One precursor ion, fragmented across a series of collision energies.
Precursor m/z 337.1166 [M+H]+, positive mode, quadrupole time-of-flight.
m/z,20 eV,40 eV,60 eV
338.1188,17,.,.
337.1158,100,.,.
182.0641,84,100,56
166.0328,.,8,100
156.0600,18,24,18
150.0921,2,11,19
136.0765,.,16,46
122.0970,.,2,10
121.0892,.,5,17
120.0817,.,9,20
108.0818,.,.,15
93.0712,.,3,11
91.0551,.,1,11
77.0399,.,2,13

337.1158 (C15H21N4OS2+) is most intense at low collision energy but is overtaken by 166.0328 (C8H8NOS+) at high collision energy.
- What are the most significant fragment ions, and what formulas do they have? 182.0641 C9H12NOS+, 166.0328 C8H8NOS+, 156.0600 C6H10N3S+, 150.0921 C9H12NO+, 136.0765 C8H10NO+, 121.0892 C8H11N+, 120.0817 C8H10N+, 108.0818 C7H10N+
- Best-fit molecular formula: C15H20N4OS2
- Structure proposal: COc1c(C)cnc(CSc2nnc(N3CCCC3)s2)c1C
